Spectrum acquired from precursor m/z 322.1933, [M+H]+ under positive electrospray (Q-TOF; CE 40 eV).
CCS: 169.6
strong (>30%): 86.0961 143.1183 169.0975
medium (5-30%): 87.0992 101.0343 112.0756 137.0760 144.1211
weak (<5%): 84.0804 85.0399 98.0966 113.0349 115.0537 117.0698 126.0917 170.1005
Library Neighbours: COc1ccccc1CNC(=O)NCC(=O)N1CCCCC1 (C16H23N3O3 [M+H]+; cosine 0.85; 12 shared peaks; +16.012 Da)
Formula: C17H24FN3O2
Precursor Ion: C17H25FN3O2+
Smiles: Cc1cc(F)ccc1CCNC(=O)NCC(=O)N1CCCCC1
